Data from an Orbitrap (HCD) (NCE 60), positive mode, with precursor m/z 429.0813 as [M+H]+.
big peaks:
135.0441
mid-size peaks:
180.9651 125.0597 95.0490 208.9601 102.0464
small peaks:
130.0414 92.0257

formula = C21H21BrN2O3
precursor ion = C21H22BrN2O3+
fragments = 208.9601 C9H6BrO+; 180.9651 C8H6Br+; 135.0441 C8H7O2+; 102.0464 C8H6+; 95.0490 C6H7O+
diagnostic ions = 135.0441 = methylenedioxybenzyl or methoxybenzoyl
smiles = COc1ccc(C(=O)N2CCN(C(=O)C=Cc3ccc(Br)cc3)CC2)cc1
